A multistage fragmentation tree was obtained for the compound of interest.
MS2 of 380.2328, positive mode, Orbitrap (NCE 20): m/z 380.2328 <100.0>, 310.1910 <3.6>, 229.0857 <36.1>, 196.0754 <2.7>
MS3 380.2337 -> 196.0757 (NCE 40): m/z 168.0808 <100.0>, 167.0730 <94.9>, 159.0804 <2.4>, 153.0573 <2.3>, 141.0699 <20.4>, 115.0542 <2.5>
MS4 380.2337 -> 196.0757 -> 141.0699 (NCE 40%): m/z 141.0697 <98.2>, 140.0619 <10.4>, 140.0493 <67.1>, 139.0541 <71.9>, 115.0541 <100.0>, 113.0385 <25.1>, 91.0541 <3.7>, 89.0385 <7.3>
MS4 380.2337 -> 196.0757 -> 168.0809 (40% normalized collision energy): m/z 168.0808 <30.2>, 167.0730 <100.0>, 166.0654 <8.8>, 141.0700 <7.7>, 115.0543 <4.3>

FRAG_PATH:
C23H30N3O2+ -(C10H20N2O)-> C13H10NO+ -(C2HNO)-> C11H9+
C23H30N3O2+ -(C10H20N2O)-> C13H10NO+ -(CO)-> C12H10N+
Q: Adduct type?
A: [M+H]+
Q: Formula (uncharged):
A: C23H29N3O2
Q: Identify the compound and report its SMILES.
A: CC(C)C(=O)NCC1CCCN(C(=O)c2c3c(nc4ccccc24)CCC3)C1
